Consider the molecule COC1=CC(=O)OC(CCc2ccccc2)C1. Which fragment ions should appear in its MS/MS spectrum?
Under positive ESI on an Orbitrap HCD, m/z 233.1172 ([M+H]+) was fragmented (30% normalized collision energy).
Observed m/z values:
Peak m/z  abundance Annotation
215.107   7         C14H15O2+
187.112   35        C13H15O+
183.081   5         C13H11O+
159.081   4         C11H11O+
155.086   35        C12H11+
129.070   9         C10H9+
117.070   100       C9H9+
115.054   5         C9H7+
111.044   5         C6H7O2+
109.065   5         C7H9O+
105.070   5         C8H9+
91.054    62        C7H7+
